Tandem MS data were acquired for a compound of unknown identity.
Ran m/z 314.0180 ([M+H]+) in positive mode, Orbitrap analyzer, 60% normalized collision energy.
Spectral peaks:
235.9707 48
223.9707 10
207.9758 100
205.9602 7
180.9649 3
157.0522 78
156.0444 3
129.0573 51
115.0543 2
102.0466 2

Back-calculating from [M+H]+, 314.0180 - 1.0073 yields a neutral mass of 313.0107 Da.
The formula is C16H12BrNO (+1.6 ppm, RDBE 11).
Main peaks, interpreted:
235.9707 C10H7BrNO+, loss of benzene (C6H6)
223.9707 C9H7BrNO+, loss of C7H6
207.9758 C9H7BrN+, loss of C7H6O
157.0522 C10H7NO+, loss of C6H6Br
129.0573 C9H7N+, loss of C7H6BrO
Each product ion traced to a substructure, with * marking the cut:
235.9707 *Cc1cc2cc(Br)ccc2[nH]c1=O
223.9707 *c1cc2cc(Br)ccc2[nH]c1=O
157.0522 *Cc1cc2cc(*)ccc2[nH]c1=O
Compound: O=c1[nH]c2ccc(Br)cc2cc1Cc1ccccc1; Formula: C16H12BrNO
